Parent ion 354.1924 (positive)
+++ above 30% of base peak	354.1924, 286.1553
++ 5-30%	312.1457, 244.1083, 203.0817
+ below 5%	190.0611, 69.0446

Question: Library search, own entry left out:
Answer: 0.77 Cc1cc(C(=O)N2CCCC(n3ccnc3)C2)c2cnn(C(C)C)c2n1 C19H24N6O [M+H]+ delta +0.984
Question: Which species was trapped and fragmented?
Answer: [M+H]+
Question: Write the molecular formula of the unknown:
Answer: C19H23N5O2
Question: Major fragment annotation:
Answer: 312.1457 C16H18N5O2+; 286.1553 C16H20N3O2+; 244.1083 C13H14N3O2+; 203.0817 C11H11N2O2+
Question: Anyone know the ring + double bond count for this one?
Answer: 11
Question: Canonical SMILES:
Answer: Cc1cc(C(=O)N2CCCC(n3ccnc3)C2)c2c(C(C)C)noc2n1
Question: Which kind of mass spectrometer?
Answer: Orbitrap ID-X
Question: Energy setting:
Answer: NCE 20
